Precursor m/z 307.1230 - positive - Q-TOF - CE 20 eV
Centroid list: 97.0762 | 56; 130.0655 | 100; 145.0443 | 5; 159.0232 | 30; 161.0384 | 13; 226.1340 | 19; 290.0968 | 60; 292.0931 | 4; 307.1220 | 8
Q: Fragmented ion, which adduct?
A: [M+H]+
Q: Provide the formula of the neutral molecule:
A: C14H18N4O2S
Q: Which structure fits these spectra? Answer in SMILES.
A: c1(S(=O)(=O)NC2Cc3ccccc3C2N)cnc(C)n1C
Q: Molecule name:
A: N-[(1R,2R)-1-amino-2,3-dihydro-1H-inden-2-yl]-1,2-dimethyl-1H-imidazole-5-sulfonamide
